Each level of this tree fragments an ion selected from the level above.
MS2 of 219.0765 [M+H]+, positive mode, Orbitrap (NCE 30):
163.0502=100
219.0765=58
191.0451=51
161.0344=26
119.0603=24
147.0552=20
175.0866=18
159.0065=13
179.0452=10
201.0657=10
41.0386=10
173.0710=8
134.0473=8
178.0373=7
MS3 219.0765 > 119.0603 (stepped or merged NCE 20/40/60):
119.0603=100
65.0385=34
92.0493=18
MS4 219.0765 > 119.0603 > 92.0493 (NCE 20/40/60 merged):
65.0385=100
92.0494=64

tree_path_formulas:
C11H11N2O3+ -(C4H4O3)-> C7H7N2+ -(CHN)-> C6H6N+
1. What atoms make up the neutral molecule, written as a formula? C11H10N2O3
2. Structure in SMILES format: C1(n2c(=O)[nH]c3ccc(C(=O)O)cc32)CC1
